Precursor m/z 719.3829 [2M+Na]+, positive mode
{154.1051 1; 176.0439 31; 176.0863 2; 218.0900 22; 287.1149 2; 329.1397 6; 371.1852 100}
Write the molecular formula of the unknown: C18H25FN4O2. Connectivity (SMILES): CC(C)c1noc(CCCNC(=O)N(C)C(C)c2ccccc2F)n1. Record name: 1-[1-(2-fluorophenyl)ethyl]-1-methyl-3-{3-[3-(propan-2-yl)-1,2,4-oxadiazol-5-yl]propyl}urea. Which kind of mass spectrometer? Bruker timsTOF Pro 2. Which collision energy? 60 eV. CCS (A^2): 252.9.
